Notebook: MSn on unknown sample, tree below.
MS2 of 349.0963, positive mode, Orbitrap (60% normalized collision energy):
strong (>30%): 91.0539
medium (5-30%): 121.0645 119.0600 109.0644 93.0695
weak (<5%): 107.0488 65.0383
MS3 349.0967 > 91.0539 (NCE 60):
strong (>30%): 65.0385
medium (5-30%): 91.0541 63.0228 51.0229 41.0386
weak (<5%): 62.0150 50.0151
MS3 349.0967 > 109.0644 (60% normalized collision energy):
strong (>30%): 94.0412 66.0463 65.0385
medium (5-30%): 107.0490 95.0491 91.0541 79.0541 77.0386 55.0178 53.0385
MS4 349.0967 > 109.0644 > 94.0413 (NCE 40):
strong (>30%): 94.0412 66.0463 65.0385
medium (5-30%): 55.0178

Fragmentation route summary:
C15H17N4O4S+ -(C8H10N4O4S)-> C7H7+
C15H17N4O4S+ -(C8H8N4O3S)-> C7H9O+ -(CH3)-> C6H6O+
Q: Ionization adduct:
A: [M+H]+
Q: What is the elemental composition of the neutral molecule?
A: C15H16N4O4S
Q: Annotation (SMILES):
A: COc1ccccc1Cn1cnc2c(c(S(C)(=O)=O)nn2C)c1=O
